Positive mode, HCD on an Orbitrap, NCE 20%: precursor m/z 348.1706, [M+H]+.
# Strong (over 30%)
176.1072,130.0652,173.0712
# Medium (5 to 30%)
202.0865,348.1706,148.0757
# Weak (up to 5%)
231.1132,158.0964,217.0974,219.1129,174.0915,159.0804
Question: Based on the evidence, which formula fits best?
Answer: C21H21N3O2
Question: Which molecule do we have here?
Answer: N-[(1H-indol-7-yl)methyl]-3H-spiro[2-benzofuran-1,3'-pyrrolidine]-1'-carboxamide
Question: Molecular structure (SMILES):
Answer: C12(CCN(C(=O)NCc3cccc4cc[nH]c34)C1)OCc1ccccc12
